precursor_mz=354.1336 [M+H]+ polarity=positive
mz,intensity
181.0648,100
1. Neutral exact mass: 353.1263
2. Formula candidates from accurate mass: C20H19NO5 (0.0 ppm), C13H25ClN3O4P (-2.3 ppm), C21H23NS2 (-2.5 ppm); 38 CHNOPSFCl formulas within 5 ppm
3. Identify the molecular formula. C20H19NO5
4. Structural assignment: OC(=O)C(N)(CC1c2ccccc2Oc2ccccc21)C1CC1C(=O)O
5. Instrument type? Orbitrap ID-X
6. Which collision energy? 30% (normalized)
